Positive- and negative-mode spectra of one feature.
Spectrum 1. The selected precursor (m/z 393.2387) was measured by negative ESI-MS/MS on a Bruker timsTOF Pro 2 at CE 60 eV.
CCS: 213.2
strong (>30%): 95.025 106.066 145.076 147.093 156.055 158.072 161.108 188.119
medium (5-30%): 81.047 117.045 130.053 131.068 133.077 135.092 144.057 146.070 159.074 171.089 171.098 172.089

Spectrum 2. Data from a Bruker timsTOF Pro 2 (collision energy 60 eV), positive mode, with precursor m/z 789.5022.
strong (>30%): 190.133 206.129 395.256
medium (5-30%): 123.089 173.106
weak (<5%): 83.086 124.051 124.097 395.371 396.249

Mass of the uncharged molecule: 394.2460 from 393.2387 as [M-H]-, 394.2475 from 789.5022 as [2M+H]+.
{"formula": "C22H30N6O", "fragments": "from the [M-H]- precursor, 188.119 C11H14N3-, 161.108 C10H13N2-, 158.072 C9H8N3-, 145.076 C9H9N2-, 106.066 C7H8N-", "smiles": "Cn1cc(NC(=O)N2C3C=C(c4ccnn4C)CC2CC3)c(C2CCCCC2)n1"}
